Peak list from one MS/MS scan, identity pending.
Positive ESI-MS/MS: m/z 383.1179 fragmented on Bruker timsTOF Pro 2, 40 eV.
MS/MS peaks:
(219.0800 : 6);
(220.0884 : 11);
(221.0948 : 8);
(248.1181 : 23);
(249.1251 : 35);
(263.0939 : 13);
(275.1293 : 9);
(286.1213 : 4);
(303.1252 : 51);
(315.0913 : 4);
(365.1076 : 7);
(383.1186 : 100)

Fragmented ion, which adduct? [M+H]+
Mass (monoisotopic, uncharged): 382.1100
Can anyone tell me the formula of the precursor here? C19H19N4O3S+
Which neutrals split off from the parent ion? H2O (water) to 365.1076
Formula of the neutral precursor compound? C19H18N4O3S
Ring/double-bond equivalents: 13
Elucidated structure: CS(=O)(=O)c1ccc2ncnc(Nc3cccc(N4CCCC4=O)c3)c2c1
